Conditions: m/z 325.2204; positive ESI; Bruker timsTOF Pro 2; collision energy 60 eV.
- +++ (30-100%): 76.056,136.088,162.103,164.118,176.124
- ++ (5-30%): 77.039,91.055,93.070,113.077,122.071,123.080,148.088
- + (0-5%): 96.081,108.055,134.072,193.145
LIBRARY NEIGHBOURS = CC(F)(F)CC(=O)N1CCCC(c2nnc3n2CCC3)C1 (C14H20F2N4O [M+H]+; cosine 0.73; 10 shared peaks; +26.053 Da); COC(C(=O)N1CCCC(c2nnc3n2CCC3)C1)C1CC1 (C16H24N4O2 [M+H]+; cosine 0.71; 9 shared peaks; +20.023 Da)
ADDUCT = [M+H]+
FORMULA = C17H26F2N4
SMILES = C1(F)(F)CCCCC1CN1CCCC(c2nnc3n2CCC3)C1
